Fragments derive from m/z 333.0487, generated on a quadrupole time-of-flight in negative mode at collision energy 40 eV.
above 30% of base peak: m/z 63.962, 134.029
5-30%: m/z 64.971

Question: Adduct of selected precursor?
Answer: [M-H]-
Question: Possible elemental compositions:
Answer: C20H12FO2P (+0.2 ppm), C22H10N2S (-1.5 ppm), C13H16ClFN2O3S (+1.7 ppm); 110 CHNOPSFCl formulas within 10 ppm
Question: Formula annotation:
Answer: C13H16ClFN2O3S
Question: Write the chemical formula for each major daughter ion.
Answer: 134.029 C4H8NO2S-, 64.971 HO2S-, 63.962 O2S-
Question: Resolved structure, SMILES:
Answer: O=C(NCCc1c(F)cccc1Cl)N1CCS(=O)(=O)CC1
